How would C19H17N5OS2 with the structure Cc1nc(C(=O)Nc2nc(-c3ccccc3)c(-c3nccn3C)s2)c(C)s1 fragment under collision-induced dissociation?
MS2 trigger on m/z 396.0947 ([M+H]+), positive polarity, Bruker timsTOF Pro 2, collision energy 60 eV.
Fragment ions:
70.9960 16, 98.9905 46, 112.0224 7 C5H6NS+, 114.0376 5 C5H8NS+, 140.0171 100 C6H6NOS+, 147.0269 6, 180.0235 5, 182.0842 5, 183.0916 5, 200.0410 5, 215.0621 17, 240.0490 18, 255.0709 12 C13H11N4S+, 257.0862 6 C13H13N4S+, 267.0342 9 C13H7N4OS+, 283.0655 64 C14H11N4OS+
Ion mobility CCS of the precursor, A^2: 197.8
